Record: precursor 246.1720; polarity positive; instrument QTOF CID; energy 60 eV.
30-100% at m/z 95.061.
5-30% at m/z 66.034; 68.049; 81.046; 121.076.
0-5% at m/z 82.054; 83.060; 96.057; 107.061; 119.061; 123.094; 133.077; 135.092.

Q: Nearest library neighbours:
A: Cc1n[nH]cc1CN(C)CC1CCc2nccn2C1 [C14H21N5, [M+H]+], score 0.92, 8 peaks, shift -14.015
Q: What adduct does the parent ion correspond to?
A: [M+H]+
Q: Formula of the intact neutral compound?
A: C13H19N5
Q: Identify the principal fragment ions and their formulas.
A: 121.076 C7H9N2+; 95.061 C5H7N2+; 81.046 C4H5N2+; 68.049 C4H6N+; 66.034 C4H4N+
Q: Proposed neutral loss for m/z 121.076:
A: C6H11N3
Q: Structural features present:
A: secondary amine; imidazole; pyrazole
Q: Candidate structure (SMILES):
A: C1CC(CNCc2c[nH]nc2C)Cn2ccnc21
